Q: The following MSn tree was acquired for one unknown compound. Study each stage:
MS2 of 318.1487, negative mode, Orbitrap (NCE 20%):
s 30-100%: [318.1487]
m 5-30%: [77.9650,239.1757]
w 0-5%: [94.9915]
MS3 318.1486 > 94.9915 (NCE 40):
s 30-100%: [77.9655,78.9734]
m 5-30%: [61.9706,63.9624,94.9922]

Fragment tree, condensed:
C13H24N3O4S- -(C13H21NO2)-> H3N2O2S-
Question: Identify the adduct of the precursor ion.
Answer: [M-H]-
Question: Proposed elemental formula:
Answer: C13H25N3O4S
Question: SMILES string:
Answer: N(C(=O)C1CCN(S(N)(=O)=O)CC1)C1CCC(CO)CC1
